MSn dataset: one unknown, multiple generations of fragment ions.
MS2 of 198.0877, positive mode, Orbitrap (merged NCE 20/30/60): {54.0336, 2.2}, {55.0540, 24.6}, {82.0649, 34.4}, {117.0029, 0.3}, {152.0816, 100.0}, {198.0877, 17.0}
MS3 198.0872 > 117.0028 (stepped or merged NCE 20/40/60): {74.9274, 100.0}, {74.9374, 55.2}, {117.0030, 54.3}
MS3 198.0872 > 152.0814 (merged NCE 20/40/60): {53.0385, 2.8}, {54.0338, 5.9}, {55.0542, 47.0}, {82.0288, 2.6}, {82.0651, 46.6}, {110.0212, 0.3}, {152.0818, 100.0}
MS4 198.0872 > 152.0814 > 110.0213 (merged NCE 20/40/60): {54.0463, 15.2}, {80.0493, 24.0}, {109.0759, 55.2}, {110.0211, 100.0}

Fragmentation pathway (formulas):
C8H12N3O3+ -(CH2O2)-> C7H10N3O+
ADDUCT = [M+H]+
FORMULA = C8H11N3O3
SMILES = n12c(nn(CC(=O)O)c1=O)CCCC2
NAME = 2-{3-oxo-2H,3H,5H,6H,7H,8H-[1,2,4]triazolo[4,3-a]pyridin-2-yl}acetic acid
